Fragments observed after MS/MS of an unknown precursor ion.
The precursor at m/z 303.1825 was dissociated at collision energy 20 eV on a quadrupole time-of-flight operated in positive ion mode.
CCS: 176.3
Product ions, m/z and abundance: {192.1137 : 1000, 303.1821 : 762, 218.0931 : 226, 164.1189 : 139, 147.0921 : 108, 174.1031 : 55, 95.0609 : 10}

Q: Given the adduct [M+H]+, what is the neutral mass? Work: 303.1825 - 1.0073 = 302.1752 Da.
Formula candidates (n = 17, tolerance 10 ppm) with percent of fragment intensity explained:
C9H22N10S +0.9 ppm, 96%
C14H27N2O3P -2.3 ppm, 93%
C15H27ClN2O2 -2.9 ppm, 93%
C16H22N4O2 +3.1 ppm, 100%
C9H19FN10O +8.2 ppm, 100%
Tie-break: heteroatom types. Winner C16H22N4O2 (+3.1 ppm, RDBE 8); runner-up C9H19FN10O needs more element kinds.
My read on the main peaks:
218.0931 C11H12N3O2+, loss of C5H11N
192.1137 C10H14N3O+, loss of C6H9NO
174.1031 C10H12N3+, loss of C6H11NO2
164.1189 C9H14N3+, loss of C7H9NO2
147.0921 C9H11N2+, loss of C7H12N2O2
Observed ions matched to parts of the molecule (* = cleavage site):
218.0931 *C(=O)NC1CCCN(c2cccnc2)C1=O
192.1137 *NC1CCCN(c2cccnc2)C1=O
In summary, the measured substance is O=C(NCCC1CC1)NC1CCCN(c2cccnc2)C1=O, of composition C16H22N4O2.
